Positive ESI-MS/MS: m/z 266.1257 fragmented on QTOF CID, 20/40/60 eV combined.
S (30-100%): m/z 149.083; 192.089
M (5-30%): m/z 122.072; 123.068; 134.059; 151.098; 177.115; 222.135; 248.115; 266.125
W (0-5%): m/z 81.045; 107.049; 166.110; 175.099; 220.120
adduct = [M+H]+
neutral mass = 265.1175
candidate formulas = C8H16FN5O4 (-0.8 ppm), C11H15N5O3 (+3.5 ppm), C8H19N5O3S (-9.2 ppm); 11 CHNOPSFCl formulas within 10 ppm
formula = C11H15N5O3
fragments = 248.115 C11H14N5O2+; 222.135 C10H16N5O+; 220.120 C10H14N5O+; 192.089 C8H10N5O+; 166.110 C7H12N5+; 151.098 C7H11N4+; 149.083 C7H9N4+; 123.068 C5H7N4+
smiles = CCc1nn(C)c2[nH]nc(NC(=O)C(C)C(=O)O)c12
